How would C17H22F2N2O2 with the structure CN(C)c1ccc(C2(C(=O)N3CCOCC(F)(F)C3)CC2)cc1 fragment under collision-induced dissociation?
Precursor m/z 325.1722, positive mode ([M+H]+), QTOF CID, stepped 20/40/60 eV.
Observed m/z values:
strong (>30%): 146.0969 [C10H12N+] 325.1744 [C17H23F2N2O2+]
medium (5-30%): 130.0657 [C9H8N+] 131.0732 [C9H9N+] 144.0812 [C10H10N+] 145.0889 [C10H11N+] 164.0886 [C7H12F2NO+] 173.0848 [C8H12FNO2+] 310.1494 [C16H20F2N2O2+]
weak (<5%): 117.0611 118.0657 [C8H8N+] 160.1121 [C11H14N+]
